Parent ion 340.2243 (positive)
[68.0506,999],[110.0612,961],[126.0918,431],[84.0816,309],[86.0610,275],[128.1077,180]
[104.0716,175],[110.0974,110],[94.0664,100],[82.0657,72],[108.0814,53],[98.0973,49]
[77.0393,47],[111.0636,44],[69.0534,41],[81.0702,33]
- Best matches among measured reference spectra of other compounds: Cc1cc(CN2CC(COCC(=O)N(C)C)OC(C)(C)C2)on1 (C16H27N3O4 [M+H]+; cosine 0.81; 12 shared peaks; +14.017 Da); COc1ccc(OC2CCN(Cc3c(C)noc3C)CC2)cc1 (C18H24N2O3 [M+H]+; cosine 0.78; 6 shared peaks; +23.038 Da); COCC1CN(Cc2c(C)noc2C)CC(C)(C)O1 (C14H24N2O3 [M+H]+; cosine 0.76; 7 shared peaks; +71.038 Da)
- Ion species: [M+H]+
- Formula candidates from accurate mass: C17H29N3O4 (+3.6 ppm), C17H29F4NO (-4.4 ppm), C12H27F2N7O2 (-7.1 ppm), C14H31ClFN5O (-9.1 ppm), C16H32F2NO2P (+9.3 ppm); 24 CHNOPSFCl formulas within 10 ppm
- Predicted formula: C17H29N3O4
- Fragment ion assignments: 128.1077 C7H14NO+, 126.0918 C7H12NO+, 110.0974 C7H12N+, 110.0612 C6H8NO+, 104.0716 C4H10NO2+, 86.0610 C4H8NO+, 84.0816 C5H10N+, 68.0506 C4H6N+
- Any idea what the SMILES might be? Cc1noc(C)c1CN1CC(COCC(=O)N(C)C)OC(C)(C)C1
- Library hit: 2-({4-[(3,5-dimethyl-1,2-oxazol-4-yl)methyl]-6,6-dimethylmorpholin-2-yl}methoxy)-N,N-dimethylacetamide
- MS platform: Bruker timsTOF Pro 2
- Which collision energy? 60 eV
